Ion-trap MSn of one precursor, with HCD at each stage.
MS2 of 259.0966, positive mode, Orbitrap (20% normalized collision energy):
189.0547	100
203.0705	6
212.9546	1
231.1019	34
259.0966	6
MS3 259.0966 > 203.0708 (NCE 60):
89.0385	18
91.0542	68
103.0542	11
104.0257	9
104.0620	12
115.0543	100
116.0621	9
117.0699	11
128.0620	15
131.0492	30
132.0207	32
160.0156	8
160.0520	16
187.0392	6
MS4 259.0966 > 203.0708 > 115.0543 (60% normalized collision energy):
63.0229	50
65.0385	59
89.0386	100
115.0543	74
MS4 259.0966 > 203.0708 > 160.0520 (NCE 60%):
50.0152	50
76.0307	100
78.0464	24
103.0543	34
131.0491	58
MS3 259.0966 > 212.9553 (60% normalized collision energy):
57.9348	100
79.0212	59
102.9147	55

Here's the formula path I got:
C15H15O4+ -(C3H4O)-> C12H11O3+ -(C2H3O)-> C10H8O2+
Adduct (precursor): [M+H]+
Top-ranked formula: C15H14O4
Assign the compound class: Phenylpropanoids and polyketides / Coumarins and derivatives
What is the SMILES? COc1ccc2ccc(=O)oc2c1C(C=O)=C(C)C
Q: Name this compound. Murralongin
